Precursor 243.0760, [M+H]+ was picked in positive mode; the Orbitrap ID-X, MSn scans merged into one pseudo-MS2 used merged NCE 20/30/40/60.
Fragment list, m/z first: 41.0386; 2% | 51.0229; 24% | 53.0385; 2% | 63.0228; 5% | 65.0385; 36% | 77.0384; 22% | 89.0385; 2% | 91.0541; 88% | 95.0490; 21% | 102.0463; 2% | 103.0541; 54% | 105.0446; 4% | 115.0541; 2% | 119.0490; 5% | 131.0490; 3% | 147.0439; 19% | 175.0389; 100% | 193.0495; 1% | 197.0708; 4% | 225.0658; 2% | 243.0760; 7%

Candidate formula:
C13H10N2O3
Key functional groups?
carboxylic acid; benzene ring; furan; pyrazole
Name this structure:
3-(1H-pyrazol-1-ylmethyl)-1-benzofuran-2-carboxylic acid
Which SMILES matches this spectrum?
O=C(O)c1oc2ccccc2c1Cn1cccn1
